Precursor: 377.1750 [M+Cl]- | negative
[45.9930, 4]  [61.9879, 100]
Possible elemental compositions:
C19H26N4O2 (+0.1 ppm), C15H31FO7 (+0.6 ppm), C17H31N2O3P (-4.8 ppm); 18 CHNOPSFCl formulas within 5 ppm
So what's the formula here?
C19H26N4O2
Parent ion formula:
C19H26ClN4O2-
Report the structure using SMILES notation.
c1cc(C)c(C)cc1NC(=O)C(C)Nc1cnn(CC2CCCO2)c1
Instrument:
Orbitrap ID-X
Which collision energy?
NCE 60
